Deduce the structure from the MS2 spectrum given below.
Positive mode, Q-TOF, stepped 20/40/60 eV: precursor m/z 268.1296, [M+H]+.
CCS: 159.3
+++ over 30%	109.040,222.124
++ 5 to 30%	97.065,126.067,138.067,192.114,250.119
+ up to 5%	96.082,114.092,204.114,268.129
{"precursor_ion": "C12H18N3O4+", "formula": "C12H17N3O4", "rdbe": "6", "groups": "carboxylic acid, amide, pyrazole", "smiles": "Cc1cc(C(=O)NCC2(C(=O)O)CCOCC2)n[nH]1"}
